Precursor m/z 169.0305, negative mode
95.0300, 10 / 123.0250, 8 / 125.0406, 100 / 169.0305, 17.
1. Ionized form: [M-H]-
2. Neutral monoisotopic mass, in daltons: 170.0379
3. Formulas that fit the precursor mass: C5H12Cl2N2 (+0.1 ppm), C6H9F3S (+0.4 ppm), C8H7FO3 (-0.9 ppm), C3H8ClFN4O (+4.2 ppm)
4. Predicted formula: C8H7FO3
5. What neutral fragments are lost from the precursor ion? CO2 (carbon dioxide) to 125.0406; CH2O2 (formic acid (or H2O + CO)) to 123.0250
6. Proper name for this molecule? 4-Fluoromandelic acid
7. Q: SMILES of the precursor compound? OC(=O)C(O)c1ccc(F)cc1
8. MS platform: Orbitrap ID-X
9. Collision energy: NCE 20
